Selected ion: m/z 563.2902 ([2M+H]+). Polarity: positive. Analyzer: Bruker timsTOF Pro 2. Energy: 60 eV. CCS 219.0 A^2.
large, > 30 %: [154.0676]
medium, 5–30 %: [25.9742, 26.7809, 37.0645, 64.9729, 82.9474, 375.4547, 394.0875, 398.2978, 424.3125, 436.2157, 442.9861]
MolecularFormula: C15H20FNO3. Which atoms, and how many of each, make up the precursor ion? C30H41F2N2O6+.
